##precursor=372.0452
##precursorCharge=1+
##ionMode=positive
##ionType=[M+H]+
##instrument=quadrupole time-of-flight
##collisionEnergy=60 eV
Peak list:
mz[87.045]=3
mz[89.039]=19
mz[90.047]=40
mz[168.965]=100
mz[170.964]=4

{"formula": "C15H18BrNO5", "precursor_ion": "C15H19BrNO5+", "fragments": "168.965 C7H6Br+, 90.047 C7H6+, 89.039 C7H5+", "name": "3-{N-[(3-bromophenyl)methyl]-1-(1,4-dioxan-2-yl)formamido}propanoic acid", "smiles": "O=C(O)CCN(Cc1cccc(Br)c1)C(=O)C1COCCO1"}
